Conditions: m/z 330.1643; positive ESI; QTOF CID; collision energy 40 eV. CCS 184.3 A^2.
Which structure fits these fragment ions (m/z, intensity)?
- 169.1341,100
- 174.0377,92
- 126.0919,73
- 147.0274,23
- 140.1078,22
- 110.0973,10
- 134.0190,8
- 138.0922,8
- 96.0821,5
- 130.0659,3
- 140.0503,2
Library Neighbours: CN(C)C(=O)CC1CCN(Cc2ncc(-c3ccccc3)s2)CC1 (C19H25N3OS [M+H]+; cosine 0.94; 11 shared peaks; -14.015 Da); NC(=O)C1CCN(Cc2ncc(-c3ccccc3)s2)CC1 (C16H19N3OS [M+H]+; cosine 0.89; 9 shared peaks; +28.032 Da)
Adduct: [M+H]+
Formula: C18H23N3OS
Fragments: 174.0377 C10H8NS+, 169.1341 C9H17N2O+, 126.0919 C7H12NO+
Smiles: CNC(=O)CC1CCN(Cc2ncc(-c3ccccc3)s2)CC1
